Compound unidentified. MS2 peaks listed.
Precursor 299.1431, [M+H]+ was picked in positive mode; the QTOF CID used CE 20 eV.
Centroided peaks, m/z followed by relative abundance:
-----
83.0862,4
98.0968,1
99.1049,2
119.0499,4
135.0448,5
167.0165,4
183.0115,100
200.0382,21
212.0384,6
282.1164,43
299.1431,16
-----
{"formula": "C14H22N2O3S", "smiles": "CCC(N)(CC)CNS(=O)(=O)c1ccc2c(c1)CCO2"}
